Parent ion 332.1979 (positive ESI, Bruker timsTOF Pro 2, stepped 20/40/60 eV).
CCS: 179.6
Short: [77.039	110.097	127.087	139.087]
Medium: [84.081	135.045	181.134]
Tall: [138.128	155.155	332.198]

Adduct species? [M+H]+
Molecular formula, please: C18H25N3O3
Top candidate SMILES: O=C(NCc1cccc2c1OCO2)NC1CCN(CC2CC2)CC1
Compound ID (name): 3-[(1,3-dioxaindan-4-yl)methyl]-1-[1-(cyclopropylmethyl)piperidin-4-yl]urea
